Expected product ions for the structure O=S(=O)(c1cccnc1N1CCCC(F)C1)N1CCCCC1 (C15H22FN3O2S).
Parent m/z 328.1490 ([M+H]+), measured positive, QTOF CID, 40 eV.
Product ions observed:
(131.0612 57); (137.0175 49); (150.0275 41); (157.0767 51); (159.0922 100); (163.0329 77); (177.0483 95); (187.0329 66); (197.0531 43); (205.0432 53); (225.0696 48); (243.0602 81)
Ion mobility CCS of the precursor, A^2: 172.4
